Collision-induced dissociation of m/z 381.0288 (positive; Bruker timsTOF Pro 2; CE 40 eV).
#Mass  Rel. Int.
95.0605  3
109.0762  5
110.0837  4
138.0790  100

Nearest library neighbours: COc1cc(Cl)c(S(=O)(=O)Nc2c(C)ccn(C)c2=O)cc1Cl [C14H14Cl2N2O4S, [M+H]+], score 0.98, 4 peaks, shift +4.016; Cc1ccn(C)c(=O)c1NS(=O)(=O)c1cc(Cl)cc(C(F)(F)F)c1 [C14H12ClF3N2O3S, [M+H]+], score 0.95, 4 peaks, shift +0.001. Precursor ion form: [M+H]+. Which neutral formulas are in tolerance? C9H16Cl2FN4O5P (-1.1 ppm), C14H12ClF3N2O3S (+1.6 ppm), C15H2F6N6 (-7.9 ppm); 207 CHNOPSFCl formulas within 10 ppm. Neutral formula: C14H12ClF3N2O3S. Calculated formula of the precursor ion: C14H13ClF3N2O3S+. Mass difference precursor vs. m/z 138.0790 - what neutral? C7H3ClF3O2S. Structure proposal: Cc1ccn(C)c(=O)c1NS(=O)(=O)c1cc(C(F)(F)F)ccc1Cl.
